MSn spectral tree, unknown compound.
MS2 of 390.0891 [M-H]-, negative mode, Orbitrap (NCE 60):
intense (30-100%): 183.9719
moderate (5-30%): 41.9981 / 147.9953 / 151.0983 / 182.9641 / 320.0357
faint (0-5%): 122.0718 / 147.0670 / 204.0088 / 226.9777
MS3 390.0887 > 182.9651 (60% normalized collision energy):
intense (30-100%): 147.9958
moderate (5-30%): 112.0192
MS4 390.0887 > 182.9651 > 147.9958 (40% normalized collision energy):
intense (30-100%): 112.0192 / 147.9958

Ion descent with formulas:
C18H18Cl2N5O- -(C10H15N4O)-> C8H3Cl2N- -(Cl)-> C8H3ClN-
Question: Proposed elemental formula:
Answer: C18H19Cl2N5O
Question: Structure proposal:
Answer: CCn1cnnc1C1CCN(C(=O)c2cc3c(Cl)c(Cl)ccc3[nH]2)CC1
Question: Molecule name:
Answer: 4,5-dichloro-2-[4-(4-ethyl-4H-1,2,4-triazol-3-yl)piperidine-1-carbonyl]-1H-indole
